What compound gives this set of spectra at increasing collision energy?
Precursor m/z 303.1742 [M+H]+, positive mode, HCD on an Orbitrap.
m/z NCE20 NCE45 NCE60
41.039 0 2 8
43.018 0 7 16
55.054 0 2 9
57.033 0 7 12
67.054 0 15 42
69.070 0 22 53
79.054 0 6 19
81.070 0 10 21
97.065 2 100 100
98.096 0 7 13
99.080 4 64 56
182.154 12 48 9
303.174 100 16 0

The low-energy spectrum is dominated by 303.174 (C14H27N2O3S+), the high-energy spectrum by 97.065 (C6H9O+).
Annotate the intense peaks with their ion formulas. 182.154 C11H20NO+; 99.080 C6H11O+; 98.096 C6H12N+; 97.065 C6H9O+; 81.070 C6H9+; 79.054 C6H7+; 69.070 C5H9+; 67.054 C5H7+. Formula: C14H26N2O3S. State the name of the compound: N-{1-[(oxan-4-yl)methyl]piperidin-4-yl}cyclopropanesulfonamide. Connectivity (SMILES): O=S(=O)(NC1CCN(CC2CCOCC2)CC1)C1CC1.
